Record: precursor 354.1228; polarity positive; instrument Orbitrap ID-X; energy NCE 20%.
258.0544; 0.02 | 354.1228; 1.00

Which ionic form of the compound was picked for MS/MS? [M+H]+
Q: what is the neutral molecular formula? C17H16ClN7
Annotated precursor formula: C17H17ClN7+
Functional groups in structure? aniline nitrogen, benzene ring, imidazole, pyrazole, pyrimidine, aryl chloride
Can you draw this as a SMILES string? Cc1cc(C)n(-c2nc(Nc3ccc(Cl)cc3)c3ncn(C)c3n2)n1
